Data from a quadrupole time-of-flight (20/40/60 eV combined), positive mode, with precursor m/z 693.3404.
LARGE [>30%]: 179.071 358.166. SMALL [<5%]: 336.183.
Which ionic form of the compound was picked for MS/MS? [2M+Na]+. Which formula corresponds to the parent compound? C19H21N5O. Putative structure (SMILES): Cc1cc(C(=O)N2CCC(c3nncn3C)CC2)nc2ccccc12.
